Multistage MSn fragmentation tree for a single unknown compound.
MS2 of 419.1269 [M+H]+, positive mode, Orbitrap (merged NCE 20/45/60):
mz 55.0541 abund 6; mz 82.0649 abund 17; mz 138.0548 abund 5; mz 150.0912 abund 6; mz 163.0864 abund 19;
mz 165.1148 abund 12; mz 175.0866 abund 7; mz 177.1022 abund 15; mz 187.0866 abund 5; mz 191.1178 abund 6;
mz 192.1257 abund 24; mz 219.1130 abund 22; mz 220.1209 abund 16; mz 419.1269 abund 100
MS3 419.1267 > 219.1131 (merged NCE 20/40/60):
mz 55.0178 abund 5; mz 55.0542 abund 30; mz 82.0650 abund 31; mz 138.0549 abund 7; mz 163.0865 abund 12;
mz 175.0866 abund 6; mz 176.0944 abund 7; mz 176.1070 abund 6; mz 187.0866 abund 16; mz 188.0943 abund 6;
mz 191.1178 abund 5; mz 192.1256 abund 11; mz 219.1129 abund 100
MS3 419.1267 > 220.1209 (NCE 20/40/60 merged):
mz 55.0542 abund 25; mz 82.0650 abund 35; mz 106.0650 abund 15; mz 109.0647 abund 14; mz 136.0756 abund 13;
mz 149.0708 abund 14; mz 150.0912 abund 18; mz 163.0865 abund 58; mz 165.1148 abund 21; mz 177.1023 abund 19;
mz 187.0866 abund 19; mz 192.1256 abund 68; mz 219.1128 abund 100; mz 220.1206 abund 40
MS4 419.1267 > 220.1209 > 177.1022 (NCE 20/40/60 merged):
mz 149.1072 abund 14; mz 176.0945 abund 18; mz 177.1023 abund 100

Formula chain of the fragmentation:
C20H23N2O6S+ -(C8H8O4S)-> C12H15N2O2+
C20H23N2O6S+ -(C8H7O4S)-> C12H16N2O2+ -(C2H3O)-> C10H13N2O+
Q: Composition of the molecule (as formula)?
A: C20H22N2O6S
Q: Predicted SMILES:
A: COc1cc(NS(=O)(=O)c2ccc3c(c2)OCCO3)ccc1N1CCCCC1=O
